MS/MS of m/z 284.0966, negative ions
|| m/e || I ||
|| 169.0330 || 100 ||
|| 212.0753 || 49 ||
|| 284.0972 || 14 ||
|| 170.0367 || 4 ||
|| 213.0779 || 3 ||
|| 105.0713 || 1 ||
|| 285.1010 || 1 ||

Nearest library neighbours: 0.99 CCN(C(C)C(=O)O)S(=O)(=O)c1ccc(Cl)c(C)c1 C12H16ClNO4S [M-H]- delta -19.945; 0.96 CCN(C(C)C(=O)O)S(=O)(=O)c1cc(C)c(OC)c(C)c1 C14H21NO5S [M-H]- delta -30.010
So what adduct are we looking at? [M-H]-
Anyone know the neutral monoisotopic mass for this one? 285.1035
From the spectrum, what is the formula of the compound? C13H19NO4S
Label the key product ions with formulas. 212.0753 C10H14NO2S-; 169.0330 C8H9O2S-
Which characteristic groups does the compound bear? carboxylic acid; sulfonamide; benzene ring
Annotated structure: CCc1ccccc1S(=O)(=O)N(CC)C(C)C(=O)O
Which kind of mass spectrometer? Bruker timsTOF Pro 2
Collision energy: 20 eV
Collision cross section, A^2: 164.1
